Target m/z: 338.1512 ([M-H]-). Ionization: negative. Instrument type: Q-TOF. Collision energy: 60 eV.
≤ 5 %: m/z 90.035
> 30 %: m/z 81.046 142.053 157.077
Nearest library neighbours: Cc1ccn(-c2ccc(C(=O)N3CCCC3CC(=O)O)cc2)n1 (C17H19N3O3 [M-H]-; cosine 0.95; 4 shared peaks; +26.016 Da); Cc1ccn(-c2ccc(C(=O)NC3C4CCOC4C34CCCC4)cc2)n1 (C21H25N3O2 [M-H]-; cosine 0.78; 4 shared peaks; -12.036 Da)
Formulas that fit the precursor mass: C19H21N3O3 (+0.5 ppm), C11H22F5N3O3 (+1.0 ppm), C9H19F2N9O3 (+1.7 ppm), C11H25N5O5S (+2.5 ppm); 45 CHNOPSFCl formulas within 10 ppm
Identify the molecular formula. C19H21N3O3
Title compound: 2-[4-(3-methyl-1H-pyrazol-1-yl)benzoyl]-2-azabicyclo[2.2.2]octane-6-carboxylic acid
Write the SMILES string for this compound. Cc1ccn(-c2ccc(C(=O)N3CC4CCC3C(C(=O)O)C4)cc2)n1
